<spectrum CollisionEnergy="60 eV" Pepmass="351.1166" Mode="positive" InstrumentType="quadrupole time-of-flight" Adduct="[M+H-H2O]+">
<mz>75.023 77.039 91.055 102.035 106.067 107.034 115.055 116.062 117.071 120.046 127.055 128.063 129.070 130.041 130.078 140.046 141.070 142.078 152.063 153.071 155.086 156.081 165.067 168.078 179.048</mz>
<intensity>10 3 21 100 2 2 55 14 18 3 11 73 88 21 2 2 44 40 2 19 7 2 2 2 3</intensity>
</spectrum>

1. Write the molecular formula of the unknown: C20H20N2O3S
2. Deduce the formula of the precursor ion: C20H19N2O2S+
3. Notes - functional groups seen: nitrile; sulfonamide; benzene ring; piperidine
4. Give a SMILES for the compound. N#Cc1cccc(S(=O)(=O)N2CCC3(CC2)OCCc2ccccc23)c1
